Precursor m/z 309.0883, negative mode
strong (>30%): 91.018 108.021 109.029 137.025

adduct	[M-H]-
neutral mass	310.0954
formula	C17H14N2O4
fragments	137.025 C7H5O3-, 109.029 C6H5O2-, 108.021 C6H4O2-, 91.018 C6H3O-
smiles	c1c(OCCNC(=O)c2cccc(C#N)c2)ccc2c1OCO2
instrument	Bruker timsTOF Pro 2
collision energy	40 eV
ccs	186.6
